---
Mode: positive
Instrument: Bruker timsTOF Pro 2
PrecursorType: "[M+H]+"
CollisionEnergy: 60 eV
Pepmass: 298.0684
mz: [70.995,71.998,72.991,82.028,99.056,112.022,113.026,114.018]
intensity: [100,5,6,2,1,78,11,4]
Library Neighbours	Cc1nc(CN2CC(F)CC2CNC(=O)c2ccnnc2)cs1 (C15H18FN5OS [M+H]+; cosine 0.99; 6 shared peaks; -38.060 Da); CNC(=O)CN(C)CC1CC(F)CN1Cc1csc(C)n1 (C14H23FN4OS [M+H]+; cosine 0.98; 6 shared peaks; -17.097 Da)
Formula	C12H15N3O2S2
Groups	amide, thioether, thiazole
Smiles	Cc1cc(NC(=O)C(C)SCc2csc(C)n2)on1
Name	N-(3-methyl-1,2-oxazol-5-yl)-2-{[(2-methyl-1,3-thiazol-4-yl)methyl]sulfanyl}propanamide
